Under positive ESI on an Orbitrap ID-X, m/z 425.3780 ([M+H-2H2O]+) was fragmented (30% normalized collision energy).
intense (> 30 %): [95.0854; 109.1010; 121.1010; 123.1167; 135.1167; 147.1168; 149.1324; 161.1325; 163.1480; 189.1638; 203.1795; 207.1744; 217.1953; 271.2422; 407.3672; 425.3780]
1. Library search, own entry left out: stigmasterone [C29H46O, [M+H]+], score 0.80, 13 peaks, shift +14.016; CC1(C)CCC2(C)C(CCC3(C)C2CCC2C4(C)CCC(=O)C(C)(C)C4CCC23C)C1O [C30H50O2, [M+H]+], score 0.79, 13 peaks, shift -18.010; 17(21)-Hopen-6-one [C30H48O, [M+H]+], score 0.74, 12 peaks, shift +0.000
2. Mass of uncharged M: 460.3916
3. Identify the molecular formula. C30H52O3
4. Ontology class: Triterpenoids
5. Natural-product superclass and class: Terpenoids; Triterpenoids; Dammarane and Protostane triterpenoids
6. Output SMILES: CC(C)=CCCC(C)(O)C1CCC2(C)C1C(O)CC1C3(C)CCC(O)C(C)(C)C3CCC12C
7. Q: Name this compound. Protopanaxadiol
